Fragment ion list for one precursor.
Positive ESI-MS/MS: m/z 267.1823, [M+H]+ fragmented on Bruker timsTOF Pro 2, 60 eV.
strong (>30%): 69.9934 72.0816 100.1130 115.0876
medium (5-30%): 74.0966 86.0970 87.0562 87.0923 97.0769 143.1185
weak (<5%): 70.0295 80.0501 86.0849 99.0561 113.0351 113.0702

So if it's [M+H]+, the molecule itself is 267.1823 - 1.0073 = 266.1750 Da.
Note: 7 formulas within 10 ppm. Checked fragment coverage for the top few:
C10H23FN4O3 -1.5 ppm, 73%
C13H22N4O2 +2.8 ppm, 99%
C11H27N2O3P -3.4 ppm, 73%
Formula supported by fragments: C13H22N4O2, +2.8 ppm, RDBE 5.
Can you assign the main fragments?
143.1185 C7H15N2O+, loss of C6H8N2O
115.0876 C5H11N2O+, loss of C8H12N2O
100.1130 C6H14N+, loss of C7H9N3O2
97.0769 C5H9N2+, loss of C8H14N2O2
87.0923 C4H11N2+, loss of C9H12N2O2
86.0970 C5H12N+, loss of C8H11N3O2
86.0849 C4H10N2+, loss of C9H13N2O2
74.0966 C4H12N+, loss of C9H11N3O2
72.0816 C4H10N+, loss of C9H13N3O2
Which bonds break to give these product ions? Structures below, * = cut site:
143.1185 *C(=O)NCCN(CC)CC
100.1130 *CCN(CC)CC
86.0970 *CN(CC)CC
74.0966 *N(CC)CC
Everything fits CCN(CC)CCNC(=O)c1nnc(C2(C)CC2)o1, a C13H22N4O2 molecule.
